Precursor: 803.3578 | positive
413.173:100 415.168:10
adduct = [2M+Na]+
neutral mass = 390.1838
formula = C18H26N6O2S
instrument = Bruker timsTOF Pro 2
collision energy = 60 eV
ccs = 286.6
